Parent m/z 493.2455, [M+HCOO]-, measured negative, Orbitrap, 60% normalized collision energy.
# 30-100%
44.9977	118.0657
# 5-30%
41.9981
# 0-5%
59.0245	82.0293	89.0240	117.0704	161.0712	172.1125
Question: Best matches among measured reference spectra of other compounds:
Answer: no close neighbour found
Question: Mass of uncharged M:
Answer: 448.2474
Question: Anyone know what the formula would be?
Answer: C26H32N4O3
Question: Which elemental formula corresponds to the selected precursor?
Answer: C27H33N4O5-
Question: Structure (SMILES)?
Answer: CC(NC(=O)N1CC(c2ccccc2)C2COCCC21)c1ccc(NC(=O)NC2CC2)cc1
